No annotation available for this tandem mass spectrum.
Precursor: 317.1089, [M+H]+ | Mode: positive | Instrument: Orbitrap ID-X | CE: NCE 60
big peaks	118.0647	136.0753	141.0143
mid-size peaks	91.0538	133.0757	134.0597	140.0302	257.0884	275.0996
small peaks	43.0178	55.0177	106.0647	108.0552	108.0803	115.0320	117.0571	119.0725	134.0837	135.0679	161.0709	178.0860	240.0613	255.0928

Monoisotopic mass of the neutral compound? 316.1023
Precursor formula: C17H15F2N2O2+
What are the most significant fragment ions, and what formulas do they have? 275.0996 C15H13F2N2O+; 257.0884 C15H11F2N2+; 141.0143 C7H3F2O+; 140.0302 C7H4F2N+; 134.0597 C8H8NO+; 133.0757 C8H9N2+; 118.0647 C8H8N+; 91.0538 C7H7+
The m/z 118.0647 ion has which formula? C8H8N+
Determine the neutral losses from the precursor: C2H2O (ketene) to 275.0996
What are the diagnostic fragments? 91.0538 = benzyl/tropylium
What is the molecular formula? C17H14F2N2O2
What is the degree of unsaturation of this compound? 11
Notes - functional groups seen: amide; benzene ring; aryl fluoride
Structure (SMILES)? CC(=O)N1CCc2ccc(NC(=O)c3c(F)cccc3F)cc21
